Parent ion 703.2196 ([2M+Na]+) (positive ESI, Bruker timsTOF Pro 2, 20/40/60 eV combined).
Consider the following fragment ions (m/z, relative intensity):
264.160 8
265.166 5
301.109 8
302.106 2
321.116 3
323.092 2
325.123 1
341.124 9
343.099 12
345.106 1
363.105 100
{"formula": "C15H15F3N4O2"}
